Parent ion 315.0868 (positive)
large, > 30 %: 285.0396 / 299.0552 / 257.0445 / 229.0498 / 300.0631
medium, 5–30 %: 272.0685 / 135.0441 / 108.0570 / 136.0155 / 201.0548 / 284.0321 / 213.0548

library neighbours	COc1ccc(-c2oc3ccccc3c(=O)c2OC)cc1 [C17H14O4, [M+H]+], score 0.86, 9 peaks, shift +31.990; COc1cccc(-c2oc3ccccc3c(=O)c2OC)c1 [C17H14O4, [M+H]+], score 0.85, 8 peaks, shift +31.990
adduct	[M+H]+
candidate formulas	C13H11ClN8 (0.0 ppm), C15H14ClF3N2 (-0.8 ppm), C17H14O6 (+1.5 ppm), C11H15F4N2O2P (-3.8 ppm), C12H15ClN4O4 (+4.3 ppm); 32 CHNOPSFCl formulas within 5 ppm
formula	C17H14O6
fragments	300.0631 C16H12O6+; 299.0552 C16H11O6+; 285.0396 C15H9O6+; 284.0321 C15H8O6+; 272.0685 C15H12O5+; 257.0445 C14H9O5+; 135.0441 C8H7O2+; 108.0570 C7H8O+
neutral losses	CH3 (a methyl radical) to 300.0631
np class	Shikimates and Phenylpropanoids; Flavonoids; Flavonols
smiles	COc1ccc(-c2oc3cc(O)cc(O)c3c(=O)c2OC)cc1
name	Ermanin
reported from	Tanacetum microphyllum, Agnorhiza bolanderi, Zingiber zerumbet, Zingiber ottensii, among others
instrument	Orbitrap ID-X
collision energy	NCE 60%
